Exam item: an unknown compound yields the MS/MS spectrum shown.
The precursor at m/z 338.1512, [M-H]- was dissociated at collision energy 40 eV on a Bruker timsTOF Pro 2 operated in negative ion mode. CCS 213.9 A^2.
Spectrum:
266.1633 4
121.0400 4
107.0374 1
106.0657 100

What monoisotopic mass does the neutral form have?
339.1583
Which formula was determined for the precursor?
C19H20N3O3-
What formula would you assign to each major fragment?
121.0400 C6H5N2O-; 106.0657 C7H8N-
Annotate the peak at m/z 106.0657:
C7H8N-
Single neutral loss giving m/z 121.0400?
C13H15NO2
Chemical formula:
C19H21N3O3
RDBE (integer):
11
What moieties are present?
carboxylic acid; amide; aniline nitrogen; benzene ring; pyridine; piperidine
What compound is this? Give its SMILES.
CN(c1ccccc1)C1CCN(C(=O)c2ccnc(C(=O)O)c2)CC1
